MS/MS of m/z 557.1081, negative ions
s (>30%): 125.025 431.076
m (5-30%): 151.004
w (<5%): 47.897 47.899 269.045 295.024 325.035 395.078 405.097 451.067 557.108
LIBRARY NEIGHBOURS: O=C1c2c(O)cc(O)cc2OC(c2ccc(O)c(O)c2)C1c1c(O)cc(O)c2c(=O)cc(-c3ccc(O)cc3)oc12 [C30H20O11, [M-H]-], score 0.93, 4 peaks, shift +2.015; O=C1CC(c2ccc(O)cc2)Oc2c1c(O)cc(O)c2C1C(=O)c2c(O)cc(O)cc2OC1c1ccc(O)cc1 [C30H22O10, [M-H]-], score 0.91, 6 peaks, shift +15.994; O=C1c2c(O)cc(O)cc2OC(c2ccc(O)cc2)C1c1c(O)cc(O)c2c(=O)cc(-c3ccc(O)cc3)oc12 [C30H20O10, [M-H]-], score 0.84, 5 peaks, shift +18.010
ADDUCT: [M-H]-
FORMULA: C30H22O11
SMILES: O=C1CC(c2ccc(O)cc2)Oc2c1c(O)cc(O)c2C1C(=O)c2c(O)cc(O)cc2OC1c1ccc(O)c(O)c1
INSTRUMENT: Orbitrap ID-X
COLLISION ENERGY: NCE 20%
